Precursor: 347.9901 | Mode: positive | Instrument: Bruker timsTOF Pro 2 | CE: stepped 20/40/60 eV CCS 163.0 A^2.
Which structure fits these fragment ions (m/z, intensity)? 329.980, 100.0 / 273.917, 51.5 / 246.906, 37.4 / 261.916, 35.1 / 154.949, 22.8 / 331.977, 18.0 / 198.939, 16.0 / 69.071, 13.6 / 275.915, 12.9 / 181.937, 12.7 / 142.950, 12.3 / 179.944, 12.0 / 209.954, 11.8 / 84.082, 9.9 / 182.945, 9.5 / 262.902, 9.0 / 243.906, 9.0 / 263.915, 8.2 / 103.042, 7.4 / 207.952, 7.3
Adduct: [M+H]+
Neutral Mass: 346.9827
Formula: C12H14BrNO4S
Smiles: CC1CCN(S(=O)(=O)c2cc(Br)ccc2C(=O)O)C1
